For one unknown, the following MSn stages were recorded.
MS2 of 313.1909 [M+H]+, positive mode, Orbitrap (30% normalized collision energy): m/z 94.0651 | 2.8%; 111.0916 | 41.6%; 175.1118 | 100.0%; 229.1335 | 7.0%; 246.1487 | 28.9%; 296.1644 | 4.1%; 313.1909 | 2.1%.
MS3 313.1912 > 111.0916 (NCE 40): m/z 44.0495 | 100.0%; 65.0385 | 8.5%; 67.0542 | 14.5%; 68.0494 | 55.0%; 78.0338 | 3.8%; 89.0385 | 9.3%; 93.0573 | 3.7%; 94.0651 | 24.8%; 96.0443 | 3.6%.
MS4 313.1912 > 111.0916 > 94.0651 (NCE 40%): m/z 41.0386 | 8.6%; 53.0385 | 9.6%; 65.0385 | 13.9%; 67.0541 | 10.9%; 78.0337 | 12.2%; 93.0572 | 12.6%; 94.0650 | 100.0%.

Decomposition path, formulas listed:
C19H25N2O2+ -(C13H14O2)-> C6H11N2+ -(H3N)-> C6H8N+
What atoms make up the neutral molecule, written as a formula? C19H24N2O2
Resolved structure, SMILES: CC1(C)CCc2cc(CC(=O)NCCn3cccc3)ccc2O1
